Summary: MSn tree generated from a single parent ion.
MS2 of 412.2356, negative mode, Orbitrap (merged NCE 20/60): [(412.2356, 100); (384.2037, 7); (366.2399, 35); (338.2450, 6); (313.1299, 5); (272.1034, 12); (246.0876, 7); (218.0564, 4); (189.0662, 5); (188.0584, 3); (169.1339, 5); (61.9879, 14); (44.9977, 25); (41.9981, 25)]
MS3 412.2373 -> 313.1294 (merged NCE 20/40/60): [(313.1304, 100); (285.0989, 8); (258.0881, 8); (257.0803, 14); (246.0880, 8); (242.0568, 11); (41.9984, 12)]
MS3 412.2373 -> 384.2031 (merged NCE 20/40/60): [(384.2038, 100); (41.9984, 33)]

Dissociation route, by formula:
C22H30N5O3- -(C6H13N)-> C16H17N4O3-
C22H30N5O3- -(C2H4)-> C20H26N5O3-
Note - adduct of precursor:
[M-H]-
Suggest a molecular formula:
C22H31N5O3
Structure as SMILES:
CN1CCC(N2CCC(N(C)C(=O)c3ccc4c(=O)n(CC)c(=O)[nH]c4c3)C2)CC1
